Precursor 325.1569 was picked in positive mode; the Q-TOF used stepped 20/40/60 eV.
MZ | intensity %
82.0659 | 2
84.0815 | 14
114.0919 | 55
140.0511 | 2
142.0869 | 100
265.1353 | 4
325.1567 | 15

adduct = [M+H]+
formula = C16H21FN2O4
smiles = COC(=O)C1CCCN1CCC(=O)Nc1ccc(OC)c(F)c1
